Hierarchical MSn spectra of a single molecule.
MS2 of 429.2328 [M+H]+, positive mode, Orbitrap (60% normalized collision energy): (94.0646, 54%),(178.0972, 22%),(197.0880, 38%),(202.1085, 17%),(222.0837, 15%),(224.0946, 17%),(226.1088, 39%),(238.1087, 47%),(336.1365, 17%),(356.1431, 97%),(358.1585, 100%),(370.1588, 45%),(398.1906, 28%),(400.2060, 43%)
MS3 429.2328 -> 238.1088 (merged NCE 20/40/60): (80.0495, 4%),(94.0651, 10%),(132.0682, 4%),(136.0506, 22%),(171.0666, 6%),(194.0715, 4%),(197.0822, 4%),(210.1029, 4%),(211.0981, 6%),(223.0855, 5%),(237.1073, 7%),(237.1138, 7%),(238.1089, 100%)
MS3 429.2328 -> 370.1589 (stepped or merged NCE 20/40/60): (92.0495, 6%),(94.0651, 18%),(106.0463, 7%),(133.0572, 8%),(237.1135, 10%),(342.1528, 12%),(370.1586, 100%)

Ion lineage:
C21H27F2N8+ -(C8H15F2N3)-> C13H12N5+
C21H27F2N8+ -(C3H9N)-> C18H18F2N7+
- Best-fit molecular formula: C21H26F2N8
- Into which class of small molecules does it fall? Pyrazolopyridines
- Compound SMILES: CC(C)n1ncc2cnc(Nc3cc(C4CCNC4)nc(N4CCC(F)(F)C4)n3)cc21
